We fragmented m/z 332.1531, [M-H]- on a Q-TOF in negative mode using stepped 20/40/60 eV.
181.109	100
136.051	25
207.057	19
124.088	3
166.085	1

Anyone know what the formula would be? C16H20FN5O2. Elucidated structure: Cc1nn(C)c(C)c1NC(=O)CNC(=O)NCc1ccc(F)cc1.
